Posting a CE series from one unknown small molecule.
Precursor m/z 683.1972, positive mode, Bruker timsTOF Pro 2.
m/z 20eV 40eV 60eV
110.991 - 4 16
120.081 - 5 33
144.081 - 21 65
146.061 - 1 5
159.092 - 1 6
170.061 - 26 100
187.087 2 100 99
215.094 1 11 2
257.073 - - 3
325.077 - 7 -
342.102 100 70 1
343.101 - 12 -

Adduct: [2M+H]+
Formula: C16H15N5O2S
Name: 1-(4-{1-[(thiophen-3-yl)formamido]ethyl}phenyl)-1H-1,2,3-triazole-4-carboxamide
Smiles: CC(NC(=O)c1ccsc1)c1ccc(-n2cc(C(N)=O)nn2)cc1
